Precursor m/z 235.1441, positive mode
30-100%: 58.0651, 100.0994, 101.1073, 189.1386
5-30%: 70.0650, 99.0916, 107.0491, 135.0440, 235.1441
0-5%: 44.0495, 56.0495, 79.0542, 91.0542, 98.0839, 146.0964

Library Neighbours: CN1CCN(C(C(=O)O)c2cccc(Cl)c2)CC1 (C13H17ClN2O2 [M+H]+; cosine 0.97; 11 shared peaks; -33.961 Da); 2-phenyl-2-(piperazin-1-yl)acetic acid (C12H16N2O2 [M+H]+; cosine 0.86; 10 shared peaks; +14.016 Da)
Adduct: [M+H]+
Candidate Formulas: C13H18N2O2 (0.0 ppm), C6H18N8S (-2.9 ppm), C8H19ClN6 (+3.6 ppm), C10H19FN2O3 (-4.9 ppm)
Formula: C13H18N2O2
Smiles: CN1CCN(C(C(=O)O)c2ccccc2)CC1
Instrument: Orbitrap ID-X
Collision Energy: NCE 30
